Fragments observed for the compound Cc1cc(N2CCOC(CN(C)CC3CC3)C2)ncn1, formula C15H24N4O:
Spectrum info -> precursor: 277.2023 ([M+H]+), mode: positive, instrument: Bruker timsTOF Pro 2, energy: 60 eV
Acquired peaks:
msms = {
    66.0340: (52, "C4H4N+"),
    68.0480: (9, "C4H6N+"),
    82.0639: (15, "C5H8N+"),
    86.0588: (9, "C4H8NO+"),
    92.0513: (18, "C6H6N+"),
    93.0451: (57, "C5H5N2+"),
    94.0542: (12, "C5H6N2+"),
    95.0598: (82, "C5H7N2+"),
    108.0691: (16, "C6H8N2+"),
    109.0612: 17,
    109.0757: (56, "C6H9N2+"),
    121.0781: (15, "C7H9N2+"),
    122.0709: (100, "C6H8N3+"),
    134.0700: (32, "C7H8N3+"),
    136.0860: (81, "C7H10N3+"),
    136.0903: (27, "C9H12O+"),
    147.0779: 20,
    148.0853: 47,
    150.1026: (24, "C8H12N3+")
}
